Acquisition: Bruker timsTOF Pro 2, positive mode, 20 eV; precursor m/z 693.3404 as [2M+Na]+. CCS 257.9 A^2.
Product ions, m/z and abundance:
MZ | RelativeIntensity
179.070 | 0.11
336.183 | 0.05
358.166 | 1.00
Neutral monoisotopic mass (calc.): 335.1746
Formula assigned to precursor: C38H42N10NaO2+
Suggest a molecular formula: C19H21N5O
Determine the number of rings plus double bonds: 12
Does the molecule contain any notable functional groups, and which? amide, benzene ring, pyridine, piperidine
What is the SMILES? Cc1cc(C(=O)N2CCC(c3nncn3C)CC2)nc2ccccc12
